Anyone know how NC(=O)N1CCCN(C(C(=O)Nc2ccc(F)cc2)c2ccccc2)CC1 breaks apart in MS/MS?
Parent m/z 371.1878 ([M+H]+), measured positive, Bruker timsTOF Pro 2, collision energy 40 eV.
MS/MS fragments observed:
                   MZ    relative abundance
===========================================
              91.0550                    10
             101.1079                    14
             113.0718                     5
             122.0408                     9
             134.0974                     5
             146.0977                     5
             150.0361                    64
             189.1394                   100
             200.0877                    93
             228.0825                    14
             232.1455                     7
             328.1820                    10
CCS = 190.4
